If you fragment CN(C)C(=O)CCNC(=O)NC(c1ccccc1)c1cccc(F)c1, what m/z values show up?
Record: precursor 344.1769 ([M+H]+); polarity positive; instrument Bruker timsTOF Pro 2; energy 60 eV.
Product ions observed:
30-100% at m/z 165.0707, 183.0613.
5-30% at m/z 72.0445, 100.0758, 170.0530, 185.0758.
0-5% at m/z 152.0623, 159.0611.
Ion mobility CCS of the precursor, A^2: 185.3
